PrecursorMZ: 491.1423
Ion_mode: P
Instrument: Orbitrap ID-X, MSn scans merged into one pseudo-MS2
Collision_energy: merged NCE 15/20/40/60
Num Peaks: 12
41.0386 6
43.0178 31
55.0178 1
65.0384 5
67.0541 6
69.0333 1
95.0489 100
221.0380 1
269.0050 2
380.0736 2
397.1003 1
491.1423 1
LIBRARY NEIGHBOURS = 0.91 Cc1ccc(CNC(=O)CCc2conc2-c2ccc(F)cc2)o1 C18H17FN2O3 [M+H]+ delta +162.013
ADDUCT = [M+H]+
FORMULA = C22H26N4O5S2
SMILES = Cc1ccc(CNC(=O)C2CCN(S(=O)(=O)c3cc(-c4noc(C5CC5)n4)sc3C)CC2)o1
